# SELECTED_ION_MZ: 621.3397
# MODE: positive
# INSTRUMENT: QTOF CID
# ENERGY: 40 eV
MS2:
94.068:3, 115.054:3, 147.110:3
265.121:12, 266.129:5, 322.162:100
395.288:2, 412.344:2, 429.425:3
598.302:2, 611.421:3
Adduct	[2M+Na]+
Formula	C16H21N5O
Smiles	CC1CCCC(NC(=O)c2cccc(-n3cnnn3)c2)C1C
